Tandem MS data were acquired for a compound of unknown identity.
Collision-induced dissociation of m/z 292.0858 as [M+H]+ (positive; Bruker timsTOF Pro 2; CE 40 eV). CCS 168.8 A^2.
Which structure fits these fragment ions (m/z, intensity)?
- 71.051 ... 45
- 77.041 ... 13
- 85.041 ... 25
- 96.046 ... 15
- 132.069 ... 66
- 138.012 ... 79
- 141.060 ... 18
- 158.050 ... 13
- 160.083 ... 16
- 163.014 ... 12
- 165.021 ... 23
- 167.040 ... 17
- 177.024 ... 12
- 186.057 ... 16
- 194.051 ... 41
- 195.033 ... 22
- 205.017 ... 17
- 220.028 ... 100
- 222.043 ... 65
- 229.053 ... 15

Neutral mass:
291.0775
Can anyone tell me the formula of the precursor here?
C14H15ClN3O2+
The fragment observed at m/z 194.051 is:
C9H9ClN3+
Anyone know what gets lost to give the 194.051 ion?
C5H6O2
So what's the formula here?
C14H14ClN3O2
Deduced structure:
c1ccc(Cl)c(-n2cc(NC(=O)C3CCCO3)cn2)c1
Identity:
N-[1-(2-chlorophenyl)-1H-pyrazol-4-yl]oxolane-2-carboxamide
